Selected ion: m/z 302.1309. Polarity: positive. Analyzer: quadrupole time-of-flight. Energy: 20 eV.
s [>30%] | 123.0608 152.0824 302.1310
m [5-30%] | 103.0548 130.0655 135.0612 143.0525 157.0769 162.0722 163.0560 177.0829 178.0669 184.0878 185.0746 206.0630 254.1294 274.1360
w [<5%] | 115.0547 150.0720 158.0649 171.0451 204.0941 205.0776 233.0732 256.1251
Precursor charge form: [M+H]+
Exact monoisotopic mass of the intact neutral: 301.1227
Deduce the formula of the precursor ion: C16H17FN3O2+
Give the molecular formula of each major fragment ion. 152.0824 C7H10N3O+, 123.0608 C8H8F+, 103.0548 C8H7+
Assign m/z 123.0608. C8H8F+
From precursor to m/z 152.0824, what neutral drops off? C9H7FO
Best-fit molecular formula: C16H16FN3O2
rdbe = 10
Substructures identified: benzene ring
Candidate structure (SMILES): CCCc1nc(-c2noc(C(F)Cc3ccccc3)n2)co1
